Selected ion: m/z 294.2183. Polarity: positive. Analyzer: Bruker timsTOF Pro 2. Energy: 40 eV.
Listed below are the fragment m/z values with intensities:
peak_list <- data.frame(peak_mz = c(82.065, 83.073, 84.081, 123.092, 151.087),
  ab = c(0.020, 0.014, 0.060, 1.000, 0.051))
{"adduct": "[M+H]+", "formula": "C16H27N3O2", "smiles": "O=C(C(C)c1c(C)n[nH]c1C)N1CCC(OC(C)C)CC1"}
